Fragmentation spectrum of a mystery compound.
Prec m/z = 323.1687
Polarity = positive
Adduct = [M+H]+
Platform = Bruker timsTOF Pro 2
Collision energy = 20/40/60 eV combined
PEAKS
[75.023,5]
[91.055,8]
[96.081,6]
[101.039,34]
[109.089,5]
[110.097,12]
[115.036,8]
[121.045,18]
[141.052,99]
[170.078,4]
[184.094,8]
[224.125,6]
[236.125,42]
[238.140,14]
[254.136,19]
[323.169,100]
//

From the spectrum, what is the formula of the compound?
C16H20F2N4O
In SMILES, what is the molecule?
OC1(Cn2ccnn2)CCCN(CCc2ccc(F)c(F)c2)C1
